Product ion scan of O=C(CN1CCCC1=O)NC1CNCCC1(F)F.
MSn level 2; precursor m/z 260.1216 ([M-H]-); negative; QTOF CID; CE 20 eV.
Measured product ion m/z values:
84.045 : 0.04 C4H6NO- / 135.057 : 0.10 C7H7N2O- / 191.083 : 0.04 C10H11N2O2- / 211.089 : 0.09 C10H12FN2O2- / 220.109 : 0.42 C11H14N3O2- / 240.116 : 1.00 C11H15FN3O2- / 260.122 : 0.88 C11H16F2N3O2-
